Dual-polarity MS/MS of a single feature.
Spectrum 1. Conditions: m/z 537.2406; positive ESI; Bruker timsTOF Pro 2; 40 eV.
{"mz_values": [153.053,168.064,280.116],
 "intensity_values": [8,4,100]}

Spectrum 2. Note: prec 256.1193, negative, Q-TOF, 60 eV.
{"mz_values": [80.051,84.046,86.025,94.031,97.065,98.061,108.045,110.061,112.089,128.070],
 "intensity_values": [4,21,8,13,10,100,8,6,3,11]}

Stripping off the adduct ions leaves 257.1257 from 537.2406 as [2M+Na]+; 257.1266 from 256.1193 as [M-H]-.
Deduce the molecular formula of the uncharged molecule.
C12H19NO5
Label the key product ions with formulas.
from the [M-H]- precursor, 128.070 C6H10NO2-, 98.061 C5H8NO-, 97.065 C6H9O-, 94.031 C5H4NO-, 84.046 C4H6NO-
Structure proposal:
CC1(C(=O)N2CCCC(O)(C(=O)O)C2)CCCO1
